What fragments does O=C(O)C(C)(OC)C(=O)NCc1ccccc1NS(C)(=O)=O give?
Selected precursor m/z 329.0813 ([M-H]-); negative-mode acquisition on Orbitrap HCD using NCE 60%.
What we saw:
41.998|253
52.019|28
63.962|353
70.029|1000
76.970|204
78.986|490
92.050|26
102.056|564
121.077|139
184.031|35
199.055|529
